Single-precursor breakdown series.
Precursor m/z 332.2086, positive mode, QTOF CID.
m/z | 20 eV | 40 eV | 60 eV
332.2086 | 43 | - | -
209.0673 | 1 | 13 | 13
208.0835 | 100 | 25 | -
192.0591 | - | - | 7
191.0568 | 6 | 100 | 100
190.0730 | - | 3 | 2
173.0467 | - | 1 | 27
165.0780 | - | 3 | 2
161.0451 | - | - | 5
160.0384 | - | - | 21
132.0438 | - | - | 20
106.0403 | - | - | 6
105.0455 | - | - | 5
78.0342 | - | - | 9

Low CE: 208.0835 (C8H10N5O2+) most intense. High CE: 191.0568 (C8H7N4O2+) most intense.
Note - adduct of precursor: [M+H]+
Which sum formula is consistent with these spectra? C17H25N5O2
Canonical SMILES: CCC(NC(=O)c1nc2ncc(CCO)cn2n1)C1CCCCC1
Annotated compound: N-(1-cyclohexylpropyl)-6-(2-hydroxyethyl)-[1,2,4]triazolo[1,5-a]pyrimidine-2-carboxamide
